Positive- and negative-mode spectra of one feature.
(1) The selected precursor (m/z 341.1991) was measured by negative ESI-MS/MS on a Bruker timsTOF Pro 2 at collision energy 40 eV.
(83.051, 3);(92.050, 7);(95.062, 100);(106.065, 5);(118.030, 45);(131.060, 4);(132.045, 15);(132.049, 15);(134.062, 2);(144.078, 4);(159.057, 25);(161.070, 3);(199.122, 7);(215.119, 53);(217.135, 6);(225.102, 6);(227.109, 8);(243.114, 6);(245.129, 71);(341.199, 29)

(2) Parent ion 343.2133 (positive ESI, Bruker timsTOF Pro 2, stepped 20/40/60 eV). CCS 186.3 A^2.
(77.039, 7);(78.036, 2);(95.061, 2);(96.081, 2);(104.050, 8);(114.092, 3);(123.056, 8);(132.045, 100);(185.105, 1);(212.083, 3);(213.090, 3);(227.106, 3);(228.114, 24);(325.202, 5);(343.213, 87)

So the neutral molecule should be 342.2064 from 341.1991 as [M-H]-, 342.2060 from 343.2133 as [M+H]+.
Question: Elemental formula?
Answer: C19H26N4O2
Question: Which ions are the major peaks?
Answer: from the [M+H]+ precursor, 228.114 C13H14N3O+, 132.045 C8H6NO+, 123.056 C6H7N2O+, 104.050 C7H6N+, 77.039 C6H5+
Question: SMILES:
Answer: Cc1cc(C(=O)Nc2cccc(CN3CCC(CO)CC3)c2)n(C)n1
Question: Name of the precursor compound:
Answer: N-(3-{[4-(hydroxymethyl)piperidin-1-yl]methyl}phenyl)-1,3-dimethyl-1H-pyrazole-5-carboxamide
